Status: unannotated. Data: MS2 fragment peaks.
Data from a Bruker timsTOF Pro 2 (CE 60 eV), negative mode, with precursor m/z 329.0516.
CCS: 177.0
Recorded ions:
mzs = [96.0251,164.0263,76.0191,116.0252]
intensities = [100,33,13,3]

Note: [M-H]- assumed; M = 329.0516 + 1.0073 = 330.0589 Da.
formula_candidates=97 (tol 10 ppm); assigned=C15H11FN4O2S; error=+0.6 ppm; rdbe=12
Taking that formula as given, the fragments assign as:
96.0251 C5H3FN-, loss of C10H7N3O2S
76.0191 C5H2N-, loss of C10H8FN3O2S
It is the C15H11FN4O2S compound drawn as COc1cccc(-c2nsc(NC(=O)c3ccncc3F)n2)c1.
